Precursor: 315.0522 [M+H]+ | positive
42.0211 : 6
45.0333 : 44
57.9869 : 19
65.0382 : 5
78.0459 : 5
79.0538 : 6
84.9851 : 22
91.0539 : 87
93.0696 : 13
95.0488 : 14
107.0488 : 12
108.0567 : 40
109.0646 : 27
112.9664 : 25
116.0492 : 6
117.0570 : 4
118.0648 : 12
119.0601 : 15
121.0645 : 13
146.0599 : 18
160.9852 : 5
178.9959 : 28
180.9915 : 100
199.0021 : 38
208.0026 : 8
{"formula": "C12H9F3N4OS", "precursor_ion": "C12H10F3N4OS+", "fragments": "121.0645 C8H9O+, 109.0646 C7H9O+, 107.0488 C7H7O+, 95.0488 C6H7O+, 93.0696 C7H9+, 91.0539 C7H7+, 79.0538 C6H7+, 65.0382 C5H5+", "smiles": "Cc1cccc(OCc2nn3c(C(F)(F)F)nnc3s2)c1", "instrument": "Orbitrap ID-X", "collision_energy": "NCE 60"}
